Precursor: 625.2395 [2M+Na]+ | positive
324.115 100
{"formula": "C16H19N3OS", "precursor_ion": "C32H38N6NaO2S2+", "instrument": "Bruker timsTOF Pro 2", "collision_energy": "40 eV", "ccs": "242.1"}
